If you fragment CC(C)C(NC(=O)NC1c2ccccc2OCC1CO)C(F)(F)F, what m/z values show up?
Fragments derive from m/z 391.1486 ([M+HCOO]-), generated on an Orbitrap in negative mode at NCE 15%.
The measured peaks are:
```text
345.1428|100 <C16H20F3N2O3->
325.1365|22 <C16H19F2N2O3->
305.1303|3 <C16H18FN2O3->
204.0659|34 <C11H10NO3->
178.0868|2 <C10H12NO2->
148.0401|3 <C8H6NO2->
44.9977|3
```
